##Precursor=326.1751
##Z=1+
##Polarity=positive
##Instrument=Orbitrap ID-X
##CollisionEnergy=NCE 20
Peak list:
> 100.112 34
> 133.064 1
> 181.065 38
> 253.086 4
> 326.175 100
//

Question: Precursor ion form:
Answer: [M+H]+
Question: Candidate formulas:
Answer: C20H23NO3 (+0.1 ppm), C18H25F2NS (+0.8 ppm), C13H23N7OS (-2.0 ppm), C14H24N5O2P (+3.3 ppm); 16 CHNOPSFCl formulas within 5 ppm
Question: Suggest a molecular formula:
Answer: C20H23NO3
Question: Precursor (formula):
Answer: C20H24NO3+
Question: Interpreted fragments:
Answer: 253.086 C16H13O3+; 181.065 C13H9O+; 100.112 C6H14N+
Question: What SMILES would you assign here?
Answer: CCN(CC)CCOC(=O)C1c2ccccc2Oc2ccccc21
